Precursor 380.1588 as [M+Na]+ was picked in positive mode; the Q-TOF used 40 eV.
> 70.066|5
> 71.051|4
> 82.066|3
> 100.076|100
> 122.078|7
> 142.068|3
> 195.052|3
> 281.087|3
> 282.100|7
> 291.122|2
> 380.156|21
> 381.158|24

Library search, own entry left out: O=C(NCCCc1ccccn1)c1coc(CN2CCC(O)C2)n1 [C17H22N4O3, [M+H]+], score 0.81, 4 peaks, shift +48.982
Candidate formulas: C19H23N3O4 (+2.0 ppm), C11H28ClN7O2S (-5.0 ppm), C19H26ClF2NO (+6.9 ppm); 52 CHNOPSFCl formulas within 10 ppm
Composition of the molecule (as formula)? C19H23N3O4
Which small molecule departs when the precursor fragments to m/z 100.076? C14H13N2NaO3
Identify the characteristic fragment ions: 70.066 = pyrrolinium (proline/pyrrolidine immonium)
Which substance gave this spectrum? 2-{[(3S)-3-hydroxypyrrolidin-1-yl]methyl}-N-[1-(2-methoxyphenyl)cyclopropyl]-1,3-oxazole-4-carboxamide
Elucidated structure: c1(CN2CCC(O)C2)nc(C(=O)NC2(c3ccccc3OC)CC2)co1
